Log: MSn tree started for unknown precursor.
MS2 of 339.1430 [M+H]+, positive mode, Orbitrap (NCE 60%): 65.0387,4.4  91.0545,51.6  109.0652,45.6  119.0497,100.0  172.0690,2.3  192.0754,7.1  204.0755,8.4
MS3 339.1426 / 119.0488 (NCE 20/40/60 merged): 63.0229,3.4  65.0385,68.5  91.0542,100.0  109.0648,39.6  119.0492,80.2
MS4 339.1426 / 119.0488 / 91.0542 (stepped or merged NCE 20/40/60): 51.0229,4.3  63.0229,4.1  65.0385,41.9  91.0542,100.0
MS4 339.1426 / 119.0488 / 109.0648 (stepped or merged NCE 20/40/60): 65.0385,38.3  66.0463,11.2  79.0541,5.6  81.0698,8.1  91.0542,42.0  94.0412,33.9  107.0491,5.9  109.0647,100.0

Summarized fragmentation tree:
C16H18F3N4O+, minus C8H11F3N4 gives C8H7O+, minus CO gives C7H7+
- Give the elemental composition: C16H17F3N4O
- Resolved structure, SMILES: Cc1cccc(C(=O)NCc2nnc3n2CCC(C(F)(F)F)C3)c1
